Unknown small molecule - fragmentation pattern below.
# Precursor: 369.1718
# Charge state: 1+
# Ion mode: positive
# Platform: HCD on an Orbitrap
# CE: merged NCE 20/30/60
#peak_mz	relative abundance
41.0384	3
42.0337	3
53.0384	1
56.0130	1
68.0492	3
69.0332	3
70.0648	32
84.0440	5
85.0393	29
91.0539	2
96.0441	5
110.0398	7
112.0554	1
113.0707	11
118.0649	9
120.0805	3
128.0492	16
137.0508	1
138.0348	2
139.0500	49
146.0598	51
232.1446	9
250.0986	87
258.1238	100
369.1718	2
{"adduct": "[M+H]+", "formula": "C20H21FN4O2", "smiles": "O=C(Nc1ccc(F)cc1)NC1CCN(C(=O)N2CCc3ccccc32)C1"}
